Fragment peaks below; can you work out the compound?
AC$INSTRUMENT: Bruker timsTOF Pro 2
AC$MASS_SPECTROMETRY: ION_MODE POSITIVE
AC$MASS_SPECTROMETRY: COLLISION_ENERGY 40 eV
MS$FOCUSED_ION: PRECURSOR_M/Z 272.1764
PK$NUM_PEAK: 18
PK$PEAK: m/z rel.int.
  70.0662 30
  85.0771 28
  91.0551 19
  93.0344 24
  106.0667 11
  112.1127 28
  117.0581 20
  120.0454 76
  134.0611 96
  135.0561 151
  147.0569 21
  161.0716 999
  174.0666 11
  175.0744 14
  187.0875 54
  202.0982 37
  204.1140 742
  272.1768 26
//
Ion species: [M+H]+. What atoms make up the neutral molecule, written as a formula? C16H21N3O. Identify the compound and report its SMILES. c1ccc2oc(N3CCN(C4CCCC4)CC3)nc2c1.
